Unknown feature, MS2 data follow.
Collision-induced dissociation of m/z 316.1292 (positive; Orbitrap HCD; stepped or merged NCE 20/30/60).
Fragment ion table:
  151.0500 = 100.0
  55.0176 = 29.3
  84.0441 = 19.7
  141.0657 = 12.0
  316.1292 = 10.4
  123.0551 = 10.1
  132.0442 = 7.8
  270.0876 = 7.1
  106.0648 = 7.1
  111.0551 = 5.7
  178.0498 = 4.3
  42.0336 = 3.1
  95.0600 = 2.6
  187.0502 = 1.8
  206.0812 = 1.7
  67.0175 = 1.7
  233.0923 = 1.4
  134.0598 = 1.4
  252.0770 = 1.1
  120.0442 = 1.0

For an [M+H]+ ion, the uncharged species has mass 316.1292 - 1.0073 = 315.1219 Da.
Entry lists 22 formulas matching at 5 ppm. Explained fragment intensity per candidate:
C16H17N3O4 +0.1 ppm, 99%
C9H17N9O2S -2.1 ppm, 100%
C11H18ClN7O2 +2.8 ppm, 99%
C10H18N7O3P +3.3 ppm, 99%
C9H14FN9O3 +5.0 ppm, 100%
Equal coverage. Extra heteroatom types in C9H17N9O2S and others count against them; C16H17N3O4 stands (+0.1 ppm, RDBE 10).
Given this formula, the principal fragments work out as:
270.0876 C14H12N3O3+, loss of ethanol (C2H6O)
151.0500 C7H7N2O2+, loss of C9H11NO2
132.0442 C8H6NO+, loss of C8H12N2O3
123.0551 C6H7N2O+, loss of C10H11NO3
111.0551 C5H7N2O+, loss of C11H11NO3
106.0648 C7H8N+, loss of C9H10N2O4
55.0176 C3H3O+, loss of C13H15N3O3
Record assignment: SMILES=CCOC(=O)c1ccccc1NC(=O)Cn1cnc(C)cc1=O; formula=C16H17N3O4
